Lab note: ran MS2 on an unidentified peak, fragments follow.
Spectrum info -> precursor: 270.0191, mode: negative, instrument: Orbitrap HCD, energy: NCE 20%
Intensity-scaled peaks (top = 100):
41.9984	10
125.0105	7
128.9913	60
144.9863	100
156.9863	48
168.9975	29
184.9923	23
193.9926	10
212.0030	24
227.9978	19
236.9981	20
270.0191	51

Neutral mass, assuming [M-H]-: 270.0191 + 1.0073 = 271.0264 Da.
Taking C9H7ClFN5O2 from the 18 candidates at 5 ppm (-3.2 ppm error, RDBE 8).
Annotated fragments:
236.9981 C9H3ClFN4O-, loss of H3NO
184.9923 C7H3ClFN2O-, loss of C2H3N3O
168.9975 C7H3ClFN2-, loss of C2H3N3O2
128.9913 C6H3ClF-, loss of C3H3N5O2
41.9984 CNO-, loss of C8H6ClFN4O
Q: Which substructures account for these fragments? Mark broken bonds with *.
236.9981 *C(=Nc1ccc(F)c(Cl)c1)c1nonc1N
184.9923 *C(=Nc1ccc(F)c(Cl)c1)NO
168.9975 *NC(*)=Nc1ccc(F)c(Cl)c1
128.9913 *c1ccc(F)c(Cl)c1
Result: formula C9H7ClFN5O2, SMILES c1(N=C(NO)c2nonc2N)ccc(F)c(Cl)c1
Which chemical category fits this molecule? Benzenoids > Benzene and substituted derivatives > Halobenzenes
